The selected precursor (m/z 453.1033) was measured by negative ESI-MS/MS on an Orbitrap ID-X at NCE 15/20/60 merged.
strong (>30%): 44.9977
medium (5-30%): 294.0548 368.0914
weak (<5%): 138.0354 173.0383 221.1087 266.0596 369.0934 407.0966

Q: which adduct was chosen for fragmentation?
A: [M+HCOO]-
Q: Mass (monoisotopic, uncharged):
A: 408.1052
Q: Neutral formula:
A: C20H19ClF2N2O3
Q: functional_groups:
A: amide, alcohol, benzene ring, aryl fluoride, aryl chloride
Q: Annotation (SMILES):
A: O=C(c1ccc(F)cc1)N1CCCN(C(=O)C(O)c2ccc(Cl)cc2F)CC1
